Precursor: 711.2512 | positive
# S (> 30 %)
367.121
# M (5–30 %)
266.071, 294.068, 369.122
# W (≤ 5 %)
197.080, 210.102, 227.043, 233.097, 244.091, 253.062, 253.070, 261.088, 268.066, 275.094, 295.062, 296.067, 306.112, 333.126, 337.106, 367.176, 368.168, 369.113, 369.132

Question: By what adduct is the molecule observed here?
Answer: [2M+Na]+
Question: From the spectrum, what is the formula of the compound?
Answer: C17H20N4O2S
Question: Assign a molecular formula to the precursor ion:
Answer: C34H40N8NaO4S2+
Question: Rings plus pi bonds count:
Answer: 10
Question: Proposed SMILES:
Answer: O=C(CSc1nc2ccccc2nc1N1CCCC1)N1CCCO1
Question: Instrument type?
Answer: Bruker timsTOF Pro 2
Question: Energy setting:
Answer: 60 eV
Question: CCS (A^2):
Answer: 252.6
